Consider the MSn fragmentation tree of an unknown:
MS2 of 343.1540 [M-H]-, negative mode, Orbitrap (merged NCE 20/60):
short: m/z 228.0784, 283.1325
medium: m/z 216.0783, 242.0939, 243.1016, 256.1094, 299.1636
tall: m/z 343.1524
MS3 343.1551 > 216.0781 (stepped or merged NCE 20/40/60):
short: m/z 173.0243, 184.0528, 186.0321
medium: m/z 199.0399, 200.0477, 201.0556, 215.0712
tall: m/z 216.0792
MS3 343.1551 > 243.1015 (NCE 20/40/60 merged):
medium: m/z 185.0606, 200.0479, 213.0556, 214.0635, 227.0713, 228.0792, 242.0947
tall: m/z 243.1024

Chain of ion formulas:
C20H23O5- -(C7H11O2)-> C13H12O3-
C20H23O5- -(C5H8O2)-> C15H15O3-
FORMULA	C20H24O5
CLASS	Prenol lipids / Terpene lactones
NAME	Galdosol
SMILES	CC(C)c1cc2c(c(O)c1O)C13CCCC(C)(C)C1C(OC3=O)C2=O
